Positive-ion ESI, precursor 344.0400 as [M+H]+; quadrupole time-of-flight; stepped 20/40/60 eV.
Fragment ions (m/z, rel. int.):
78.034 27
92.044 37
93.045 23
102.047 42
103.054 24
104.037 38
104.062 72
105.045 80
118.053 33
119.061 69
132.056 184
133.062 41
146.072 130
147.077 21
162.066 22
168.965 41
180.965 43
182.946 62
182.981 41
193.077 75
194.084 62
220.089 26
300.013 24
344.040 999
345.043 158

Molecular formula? C16H14BrN3O
Deduced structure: N#Cc1ccc(N2CCOC(c3ccccc3Br)C2)cn1
